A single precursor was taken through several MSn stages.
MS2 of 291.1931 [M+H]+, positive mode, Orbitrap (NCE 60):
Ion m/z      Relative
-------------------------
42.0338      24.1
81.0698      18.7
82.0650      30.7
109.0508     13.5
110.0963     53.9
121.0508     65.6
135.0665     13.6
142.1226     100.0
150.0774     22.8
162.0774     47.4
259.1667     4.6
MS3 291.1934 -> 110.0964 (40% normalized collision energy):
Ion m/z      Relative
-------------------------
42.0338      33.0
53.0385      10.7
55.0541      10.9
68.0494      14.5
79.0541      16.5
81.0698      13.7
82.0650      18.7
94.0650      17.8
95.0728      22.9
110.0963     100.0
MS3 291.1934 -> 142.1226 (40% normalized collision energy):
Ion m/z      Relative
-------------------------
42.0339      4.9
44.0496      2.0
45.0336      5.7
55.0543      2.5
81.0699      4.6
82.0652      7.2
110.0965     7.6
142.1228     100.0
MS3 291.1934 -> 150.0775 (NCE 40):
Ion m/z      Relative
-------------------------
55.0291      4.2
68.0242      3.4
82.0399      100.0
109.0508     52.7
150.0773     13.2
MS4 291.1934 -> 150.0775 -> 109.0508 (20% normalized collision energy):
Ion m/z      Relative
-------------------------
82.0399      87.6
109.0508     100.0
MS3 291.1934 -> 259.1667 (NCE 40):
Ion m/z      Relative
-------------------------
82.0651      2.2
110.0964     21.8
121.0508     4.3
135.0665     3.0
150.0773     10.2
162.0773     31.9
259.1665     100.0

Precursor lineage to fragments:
C14H23N6O+ -(C7H11N5O)-> C7H12N+
C14H23N6O+ -(C6H7N5)-> C8H16NO+
C14H23N6O+ -(C8H15NO)-> C6H8N5+ -(C2H3N)-> C4H5N4+
C14H23N6O+ -(CH4O)-> C13H19N6+
What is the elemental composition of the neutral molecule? C14H22N6O. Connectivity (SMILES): c1(NCC2(COC)CCNCC2)nccn2c(C)nnc12.
